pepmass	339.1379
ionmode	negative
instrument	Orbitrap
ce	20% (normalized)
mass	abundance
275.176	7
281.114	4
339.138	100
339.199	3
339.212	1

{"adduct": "[M-H]-", "formula": "C16H24N2O4S", "groups": "amide; alcohol; sulfonamide; benzene ring; piperidine", "smiles": "CC(C)NS(=O)(=O)c1ccc(C(=O)N2CCC(C)C(O)C2)cc1", "name": "4-(3-hydroxy-4-methylpiperidine-1-carbonyl)-N-(propan-2-yl)benzene-1-sulfonamide"}
